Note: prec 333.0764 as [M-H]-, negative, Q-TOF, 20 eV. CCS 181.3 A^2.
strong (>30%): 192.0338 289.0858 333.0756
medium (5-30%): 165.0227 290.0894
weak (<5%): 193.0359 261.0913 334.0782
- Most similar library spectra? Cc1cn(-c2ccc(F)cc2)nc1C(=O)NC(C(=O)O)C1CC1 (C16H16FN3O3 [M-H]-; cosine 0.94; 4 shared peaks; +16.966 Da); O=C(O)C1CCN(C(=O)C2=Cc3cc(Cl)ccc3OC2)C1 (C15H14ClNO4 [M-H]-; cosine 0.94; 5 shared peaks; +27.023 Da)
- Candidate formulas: C15H15ClN4O3 (+1.2 ppm), C15H23ClO2S2 (+2.6 ppm), C13H14N6O3S (-3.4 ppm); 100 CHNOPSFCl formulas within 10 ppm
- Give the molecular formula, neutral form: C15H15ClN4O3
- Inferred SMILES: Cc1nn(-c2cccc(Cl)c2)nc1C(=O)N1CCCC1C(=O)O
